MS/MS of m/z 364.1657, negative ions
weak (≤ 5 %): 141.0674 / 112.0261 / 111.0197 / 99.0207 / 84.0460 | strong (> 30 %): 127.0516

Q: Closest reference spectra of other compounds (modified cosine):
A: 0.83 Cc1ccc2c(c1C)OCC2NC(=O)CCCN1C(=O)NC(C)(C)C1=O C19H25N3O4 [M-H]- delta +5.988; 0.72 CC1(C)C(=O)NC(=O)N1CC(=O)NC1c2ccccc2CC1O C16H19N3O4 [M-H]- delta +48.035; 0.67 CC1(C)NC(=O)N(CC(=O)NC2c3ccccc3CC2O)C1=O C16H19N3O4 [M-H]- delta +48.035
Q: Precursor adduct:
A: [M-H]-
Q: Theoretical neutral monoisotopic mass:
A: 365.1739
Q: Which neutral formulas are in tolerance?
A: C16H32ClN3S2 (+1.0 ppm), C11H21F2N9O3 (-1.5 ppm), C21H23N3O3 (-2.6 ppm), C12H25FN7O3P (-2.9 ppm); 54 CHNOPSFCl formulas within 10 ppm
Q: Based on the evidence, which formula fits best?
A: C21H23N3O3
Q: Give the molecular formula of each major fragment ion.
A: 127.0516 C5H7N2O2-; 111.0197 C4H3N2O2-
Q: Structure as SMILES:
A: CC1(C)NC(=O)N(CC(=O)NC(Cc2ccccc2)c2ccccc2)C1=O
Q: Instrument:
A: Bruker timsTOF Pro 2
Q: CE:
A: 60 eV
Q: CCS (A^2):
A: 189.6
